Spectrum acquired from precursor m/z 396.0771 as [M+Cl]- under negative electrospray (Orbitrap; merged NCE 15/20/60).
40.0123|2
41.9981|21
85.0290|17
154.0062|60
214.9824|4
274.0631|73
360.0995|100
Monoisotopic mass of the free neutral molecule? 361.1081. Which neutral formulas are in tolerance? C16H22F2NO2PS (0.0 ppm), C8H18F3N9S2 (-0.5 ppm), C19H20ClNO4 (-1.1 ppm); 49 CHNOPSFCl formulas within 5 ppm. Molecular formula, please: C19H20ClNO4. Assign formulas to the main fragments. 360.0995 C19H19ClNO4-, 274.0631 C15H13ClNO2-, 154.0062 C7H5ClNO-, 85.0290 C4H5O2-, 41.9981 CNO-. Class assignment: Phenoxyacetic acid derivatives. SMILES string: c1(CCNC(=O)c2ccc(Cl)cc2)ccc(OC(C)(C)C(=O)O)cc1. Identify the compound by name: bezafibrate.
